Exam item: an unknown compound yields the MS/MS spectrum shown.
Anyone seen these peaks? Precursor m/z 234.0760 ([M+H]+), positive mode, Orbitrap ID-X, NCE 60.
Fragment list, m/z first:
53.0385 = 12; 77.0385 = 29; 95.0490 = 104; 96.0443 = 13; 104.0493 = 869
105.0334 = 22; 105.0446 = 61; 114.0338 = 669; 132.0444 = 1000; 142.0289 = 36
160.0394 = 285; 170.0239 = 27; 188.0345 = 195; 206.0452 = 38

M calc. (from [M+H]+): 234.0760 - 1.0073 = 233.0687 Da
How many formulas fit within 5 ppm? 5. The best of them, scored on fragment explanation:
C12H11NO4 -0.4 ppm, 97%
C10H13F2NOS +0.6 ppm, 38%
C7H12ClN5O2 +3.3 ppm, 21%
C6H12N5O3P +4.1 ppm, 73%
C7H14F3NO2S -4.3 ppm, 7%
Since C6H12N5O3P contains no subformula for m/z 206.0452, and C12H11NO4 yields C10H8NO4+, the latter is preferred.
Formula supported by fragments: C12H11NO4, -0.4 ppm, RDBE 8.
Product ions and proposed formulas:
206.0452 C10H8NO4+, loss of ethylene (C2H4)
188.0345 C10H6NO3+, loss of ethanol (C2H6O)
160.0394 C9H6NO2+, loss of C3H6O2
142.0289 C9H4NO+, loss of C3H8O3
132.0444 C8H6NO+, loss of C4H6O3
114.0338 C8H4N+, loss of C4H8O4
104.0493 C7H6N+, loss of C5H6O4
Suggested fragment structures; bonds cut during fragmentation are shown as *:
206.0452 *OC(=O)C1C(=O)C(=O)Nc2ccccc21
188.0345 *C(=O)C1C(=O)C(=O)Nc2ccccc21
160.0394 *C1C(=O)C(=O)Nc2ccccc21
Conclusion: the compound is O=C1C(=O)Nc2ccccc2C1C(=O)OCC, formula C12H11NO4.
What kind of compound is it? Quinolones and derivatives
